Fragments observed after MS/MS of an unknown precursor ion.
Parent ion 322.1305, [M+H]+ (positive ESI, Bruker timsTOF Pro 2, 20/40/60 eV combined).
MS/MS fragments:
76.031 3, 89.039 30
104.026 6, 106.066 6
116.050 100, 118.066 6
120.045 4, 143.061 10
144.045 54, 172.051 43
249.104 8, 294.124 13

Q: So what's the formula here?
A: C17H15N5O2
Q: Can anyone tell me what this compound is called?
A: N-[4-(carbamoylmethyl)phenyl]-2-(1H-1,2,3-triazol-1-yl)benzamide
Q: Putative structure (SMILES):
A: NC(=O)Cc1ccc(NC(=O)c2ccccc2-n2ccnn2)cc1
